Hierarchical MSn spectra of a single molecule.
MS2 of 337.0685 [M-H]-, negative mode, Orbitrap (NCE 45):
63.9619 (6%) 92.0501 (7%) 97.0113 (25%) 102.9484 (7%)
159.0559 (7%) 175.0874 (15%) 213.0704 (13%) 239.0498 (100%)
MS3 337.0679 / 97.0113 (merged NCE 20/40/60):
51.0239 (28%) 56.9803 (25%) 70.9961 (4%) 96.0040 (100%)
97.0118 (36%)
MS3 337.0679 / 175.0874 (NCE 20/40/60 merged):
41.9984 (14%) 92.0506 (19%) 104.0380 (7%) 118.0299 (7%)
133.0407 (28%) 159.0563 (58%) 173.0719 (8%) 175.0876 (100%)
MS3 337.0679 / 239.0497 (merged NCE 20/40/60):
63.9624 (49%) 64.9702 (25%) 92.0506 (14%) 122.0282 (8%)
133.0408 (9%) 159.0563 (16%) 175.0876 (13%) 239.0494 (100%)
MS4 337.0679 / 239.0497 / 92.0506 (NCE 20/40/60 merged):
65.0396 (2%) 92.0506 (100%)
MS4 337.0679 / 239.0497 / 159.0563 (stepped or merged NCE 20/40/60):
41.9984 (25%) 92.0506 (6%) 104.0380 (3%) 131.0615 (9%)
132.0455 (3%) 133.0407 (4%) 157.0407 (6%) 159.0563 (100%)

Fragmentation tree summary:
C15H17N2O3S2-, minus C10H12N2O3S gives C5H5S-
C15H17N2O3S2-, minus C5H6S gives C10H11N2O3S-, minus C4H5NO3S gives C6H6N-
FORMULA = C15H18N2O3S2
SMILES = CC(C)NS(=O)(=O)c1ccc(NC(=O)Cc2cccs2)cc1
